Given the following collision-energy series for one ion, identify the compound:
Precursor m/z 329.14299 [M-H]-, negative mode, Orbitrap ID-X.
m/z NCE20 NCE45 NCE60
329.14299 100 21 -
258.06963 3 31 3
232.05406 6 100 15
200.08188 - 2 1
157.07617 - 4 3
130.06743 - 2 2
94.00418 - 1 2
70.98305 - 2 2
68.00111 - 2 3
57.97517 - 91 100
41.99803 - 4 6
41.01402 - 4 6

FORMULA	C17H22N4OS
SMILES	Cc1ccccc1Cc1n[nH]c(SCCN2CCCC2)nc1=O
